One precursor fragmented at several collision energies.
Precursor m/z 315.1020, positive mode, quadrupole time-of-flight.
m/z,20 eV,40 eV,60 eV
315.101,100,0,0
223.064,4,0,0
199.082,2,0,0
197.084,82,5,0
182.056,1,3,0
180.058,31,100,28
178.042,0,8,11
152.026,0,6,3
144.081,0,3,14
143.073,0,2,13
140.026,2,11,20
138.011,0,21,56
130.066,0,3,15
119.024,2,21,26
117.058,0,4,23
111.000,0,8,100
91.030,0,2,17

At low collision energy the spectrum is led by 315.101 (C16H16ClN4O+); at high energy, 111.000 (C6H4Cl+) takes over.
1. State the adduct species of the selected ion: [M+H-H2O]+
2. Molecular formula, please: C16H17ClN4O2
3. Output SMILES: O=C(O)c1ccc(Cl)c(CN2CCN(c3ncccn3)CC2)c1
